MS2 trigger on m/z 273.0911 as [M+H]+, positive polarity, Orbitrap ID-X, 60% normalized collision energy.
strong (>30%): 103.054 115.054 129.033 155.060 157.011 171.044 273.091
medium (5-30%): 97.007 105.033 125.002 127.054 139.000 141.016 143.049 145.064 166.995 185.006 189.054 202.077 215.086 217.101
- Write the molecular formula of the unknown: C19H12O2
- Elucidated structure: O=c1cc(-c2ccccc2)oc2ccc3ccccc3c12
- Library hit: beta-naphthoflavone
